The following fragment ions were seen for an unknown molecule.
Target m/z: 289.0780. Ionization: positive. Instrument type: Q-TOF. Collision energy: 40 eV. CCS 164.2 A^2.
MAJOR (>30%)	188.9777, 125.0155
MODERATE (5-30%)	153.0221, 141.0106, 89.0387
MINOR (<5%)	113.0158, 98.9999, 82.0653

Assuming [M+H]+, what neutral mass results? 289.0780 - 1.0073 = 288.0707 Da.
Got 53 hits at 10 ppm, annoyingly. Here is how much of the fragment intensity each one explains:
C10H11ClF2N6 +1.9 ppm, 100%
C10H16N4O2S2 -2.6 ppm, 100%
C12H17ClN2O2S +2.8 ppm, 100%
C11H17N2O3PS +3.4 ppm, 100%
The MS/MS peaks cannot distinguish C12H17ClN2O2S from C10H11ClF2N6. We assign C12H17ClN2O2S (+2.8 ppm error, RDBE 5).
Given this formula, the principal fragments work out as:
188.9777 C7H6ClO2S+, loss of C5H12N2
125.0155 C7H6Cl+, loss of C5H12N2O2S; chlorobenzyl
89.0387 C7H5+, loss of C5H13ClN2O2S
Candidate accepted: Cc1ccc(S(=O)(=O)N2CCC(N)CC2)c(Cl)c1, C12H17ClN2O2S.
